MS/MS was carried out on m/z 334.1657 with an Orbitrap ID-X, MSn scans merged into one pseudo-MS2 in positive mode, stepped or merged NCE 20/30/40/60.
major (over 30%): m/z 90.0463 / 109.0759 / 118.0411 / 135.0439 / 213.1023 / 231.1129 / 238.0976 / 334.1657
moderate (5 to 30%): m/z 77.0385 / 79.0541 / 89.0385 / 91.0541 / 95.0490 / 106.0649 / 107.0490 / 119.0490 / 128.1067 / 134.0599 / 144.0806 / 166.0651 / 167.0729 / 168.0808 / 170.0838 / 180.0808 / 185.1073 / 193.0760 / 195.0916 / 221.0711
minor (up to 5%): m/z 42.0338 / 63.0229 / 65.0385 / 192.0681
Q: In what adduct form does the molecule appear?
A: [M+H]+
Q: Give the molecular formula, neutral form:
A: C19H19N5O
Q: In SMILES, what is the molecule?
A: Cc1cc(C)n(Cc2cccc(C(=O)NN=Cc3cccnc3)c2)n1
